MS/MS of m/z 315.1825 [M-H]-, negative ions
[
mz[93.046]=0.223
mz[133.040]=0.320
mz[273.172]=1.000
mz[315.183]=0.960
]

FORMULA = C17H24N4O2
FRAGMENTS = 273.172 C15H21N4O-; 133.040 C7H5N2O-; 93.046 C5H5N2-
GROUPS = amide; tertiary amine; pyridine; pyrrolidine
SMILES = CC(=O)N1CCCC1C1CCCN1CC(=O)Nc1cccnc1
INSTRUMENT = Bruker timsTOF Pro 2
COLLISION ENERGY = stepped 20/40/60 eV
CCS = 178.3
